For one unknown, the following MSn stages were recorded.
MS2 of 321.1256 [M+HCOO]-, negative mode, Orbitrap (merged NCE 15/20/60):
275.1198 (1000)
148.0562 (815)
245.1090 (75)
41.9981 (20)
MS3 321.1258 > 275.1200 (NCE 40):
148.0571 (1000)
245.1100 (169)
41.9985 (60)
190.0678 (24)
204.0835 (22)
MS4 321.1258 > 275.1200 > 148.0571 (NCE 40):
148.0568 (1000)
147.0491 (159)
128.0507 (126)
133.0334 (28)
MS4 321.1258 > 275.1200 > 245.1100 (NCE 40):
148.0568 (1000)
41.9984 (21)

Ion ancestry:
C16H18FN2O4- -(CH2O2)-> C15H16FN2O2- -(C6H9NO2)-> C9H7FN-
C16H18FN2O4- -(CH2O2)-> C15H16FN2O2- -(CH2O)-> C14H14FN2O-
{"formula": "C15H17FN2O2", "smiles": "Cc1cc(F)cc2[nH]c(C(=O)NC3(CCO)CC3)cc12"}
